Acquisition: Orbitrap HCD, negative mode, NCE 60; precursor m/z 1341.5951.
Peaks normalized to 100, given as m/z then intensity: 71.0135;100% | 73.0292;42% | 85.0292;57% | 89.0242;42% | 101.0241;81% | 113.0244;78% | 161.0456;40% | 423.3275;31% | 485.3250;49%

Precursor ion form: [M+HCOO]-. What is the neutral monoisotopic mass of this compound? 1296.5986. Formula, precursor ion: C61H97O32-. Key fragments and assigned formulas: 113.0244 C5H5O3-, 101.0241 C4H5O3-, 89.0242 C3H5O3-, 85.0292 C4H5O2-, 71.0135 C3H3O2-. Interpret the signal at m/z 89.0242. C3H5O3-. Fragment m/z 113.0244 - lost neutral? C56H92O29. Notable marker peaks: 113.0244 = hexuronic-acid or hexose ring fragment. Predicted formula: C60H96O30. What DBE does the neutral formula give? 13. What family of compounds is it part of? Terpene glycosides. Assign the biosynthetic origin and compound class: Terpenoids > Triterpenoids > Oleanane triterpenoids. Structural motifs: ester, alcohol, glycoside. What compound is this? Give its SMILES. CC1(C)CCC2(C(=O)OC3OC(COC4OC(CO)C(O)C(O)C4OC4OC(CO)C(O)C(O)C4O)C(O)C(OC4OC(CO)C(O)C(O)C4O)C3O)CCC3(C)C(=CCC4C5(C)CCC(O)C(C)(C(=O)OC6OC(CO)C(O)C(O)C6O)C5CCC43C)C2C1. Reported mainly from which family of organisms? Caryophyllaceae.
